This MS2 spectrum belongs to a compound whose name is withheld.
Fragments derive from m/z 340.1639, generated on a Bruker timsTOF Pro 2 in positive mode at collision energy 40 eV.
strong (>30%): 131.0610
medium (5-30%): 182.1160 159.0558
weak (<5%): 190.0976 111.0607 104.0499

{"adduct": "[M+H]+", "formula": "C17H20F3N3O", "smiles": "CN(C(=O)Cc1n[nH]c2ccccc12)C1CCC(C(F)(F)F)CC1"}
